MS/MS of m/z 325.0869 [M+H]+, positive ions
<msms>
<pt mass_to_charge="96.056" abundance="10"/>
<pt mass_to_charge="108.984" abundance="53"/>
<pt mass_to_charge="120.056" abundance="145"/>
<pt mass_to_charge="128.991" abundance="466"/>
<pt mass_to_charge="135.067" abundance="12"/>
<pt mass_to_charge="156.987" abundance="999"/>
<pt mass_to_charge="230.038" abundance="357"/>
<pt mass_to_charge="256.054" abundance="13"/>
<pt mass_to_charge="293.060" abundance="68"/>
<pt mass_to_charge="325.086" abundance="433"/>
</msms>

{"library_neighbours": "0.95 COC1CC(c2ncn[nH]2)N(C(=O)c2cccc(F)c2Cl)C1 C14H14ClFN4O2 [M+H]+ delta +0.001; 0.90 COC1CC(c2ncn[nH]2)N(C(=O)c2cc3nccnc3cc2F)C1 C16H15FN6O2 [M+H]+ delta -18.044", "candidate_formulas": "C11H15ClF2N4O3 (-1.4 ppm), C14H14ClFN4O2 (+2.1 ppm), C9H19F2O8P (+3.3 ppm); 85 CHNOPSFCl formulas within 10 ppm", "formula": "C14H14ClFN4O2", "rdbe": "9", "smiles": "C1(c2ncn[nH]2)CC(OC)CN1C(=O)c1cc(F)cc(Cl)c1", "instrument": "Bruker timsTOF Pro 2", "collision_energy": "20/40/60 eV combined", "ccs": "173.1"}
